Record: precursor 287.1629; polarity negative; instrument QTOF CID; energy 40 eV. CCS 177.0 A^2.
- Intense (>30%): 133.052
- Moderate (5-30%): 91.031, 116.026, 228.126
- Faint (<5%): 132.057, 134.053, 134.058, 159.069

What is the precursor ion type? [M-H]-
Which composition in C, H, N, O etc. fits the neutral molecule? C14H20N6O
Fragment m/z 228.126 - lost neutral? C2H5NO
Suggested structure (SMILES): CNC(=O)CN1CCC(Nc2ccc(C#N)c(N)n2)CC1
